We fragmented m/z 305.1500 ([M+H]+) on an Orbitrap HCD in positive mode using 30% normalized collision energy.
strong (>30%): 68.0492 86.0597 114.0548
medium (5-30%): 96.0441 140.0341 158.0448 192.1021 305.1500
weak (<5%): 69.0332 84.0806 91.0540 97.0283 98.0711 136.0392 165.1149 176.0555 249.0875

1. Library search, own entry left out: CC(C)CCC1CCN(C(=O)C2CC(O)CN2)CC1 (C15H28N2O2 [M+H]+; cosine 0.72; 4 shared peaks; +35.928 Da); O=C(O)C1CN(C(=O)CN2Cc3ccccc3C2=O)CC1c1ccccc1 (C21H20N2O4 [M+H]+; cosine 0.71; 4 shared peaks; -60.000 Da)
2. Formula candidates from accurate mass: C16H26ClFS (-0.2 ppm), C8H22ClFN6O3 (+0.4 ppm), C9H20N8O2S (-0.9 ppm), C16H20N2O4 (+1.4 ppm), C15H25ClO4 (-4.6 ppm); 16 CHNOPSFCl formulas within 5 ppm
3. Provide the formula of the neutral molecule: C16H20N2O4
4. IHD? 8
5. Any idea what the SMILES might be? CCCCOc1ccc(NC(=O)N2CC3CC2C(=O)O3)cc1
